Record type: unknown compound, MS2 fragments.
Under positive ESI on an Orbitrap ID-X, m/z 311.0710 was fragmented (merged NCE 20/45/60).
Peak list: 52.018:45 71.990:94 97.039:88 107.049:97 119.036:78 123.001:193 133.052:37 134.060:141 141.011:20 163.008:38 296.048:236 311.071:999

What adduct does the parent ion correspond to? [M+H]+. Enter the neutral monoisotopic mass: 310.0637. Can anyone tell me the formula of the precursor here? C14H11N6OS+. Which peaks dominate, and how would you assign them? 296.048 C13H8N6OS+, 107.049 C7H7O+. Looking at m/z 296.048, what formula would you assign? C13H8N6OS+. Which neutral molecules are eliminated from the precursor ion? CH3 (a methyl radical) to 296.048. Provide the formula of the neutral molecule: C14H10N6OS. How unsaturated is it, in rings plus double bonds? 13. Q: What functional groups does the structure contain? methoxy, benzene ring. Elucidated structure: COc1ccccc1-c1nnc2sc(-c3cnccn3)nn12.
